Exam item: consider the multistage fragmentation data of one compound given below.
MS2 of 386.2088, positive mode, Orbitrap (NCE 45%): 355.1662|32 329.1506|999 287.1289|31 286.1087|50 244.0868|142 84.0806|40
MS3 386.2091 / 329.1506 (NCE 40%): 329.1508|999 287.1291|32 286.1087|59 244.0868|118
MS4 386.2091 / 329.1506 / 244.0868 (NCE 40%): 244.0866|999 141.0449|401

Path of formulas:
C22H24N7+, minus C3H7N gives C19H17N6+
- The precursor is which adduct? [M+H]+
- Chemical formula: C22H23N7
- Propose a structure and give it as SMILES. CN1CCN(c2nc(Nc3ccccc3)c3cnn(-c4ccccc4)c3n2)CC1
